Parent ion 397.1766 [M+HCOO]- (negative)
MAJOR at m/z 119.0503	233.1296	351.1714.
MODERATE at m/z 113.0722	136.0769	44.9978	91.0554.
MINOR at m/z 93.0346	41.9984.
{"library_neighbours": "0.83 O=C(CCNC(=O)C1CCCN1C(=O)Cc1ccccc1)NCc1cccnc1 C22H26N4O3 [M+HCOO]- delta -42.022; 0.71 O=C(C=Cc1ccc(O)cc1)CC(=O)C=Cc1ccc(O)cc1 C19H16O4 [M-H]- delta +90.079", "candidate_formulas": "C21H24N2O3 (-0.8 ppm), C9H24F4N8S (+0.9 ppm), C14H21FN8O2 (+3.5 ppm); 22 CHNOPSFCl formulas within 5 ppm", "formula": "C21H24N2O3", "fragments": "351.1714 C21H23N2O3-; 233.1296 C13H17N2O2-; 119.0503 C8H7O-", "groups": "amide, phenol, benzene ring, pyrrolidine", "smiles": "CC(NC(=O)C1CCCN1C(=O)Cc1ccccc1)c1cccc(O)c1", "instrument": "Orbitrap ID-X, MSn scans merged into one pseudo-MS2", "collision_energy": "NCE 15/20/40/60 merged"}
